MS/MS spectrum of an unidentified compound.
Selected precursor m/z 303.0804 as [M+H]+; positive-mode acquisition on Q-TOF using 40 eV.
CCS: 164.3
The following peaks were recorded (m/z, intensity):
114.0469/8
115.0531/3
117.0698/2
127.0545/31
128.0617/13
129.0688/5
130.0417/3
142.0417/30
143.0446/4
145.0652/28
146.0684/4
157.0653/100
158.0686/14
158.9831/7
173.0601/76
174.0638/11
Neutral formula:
C15H14N2O3S
Predicted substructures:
methoxy; benzene ring; imidazole
Annotated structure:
COc1ccc(S(=O)(=O)n2ccnc2C)c2ccccc12
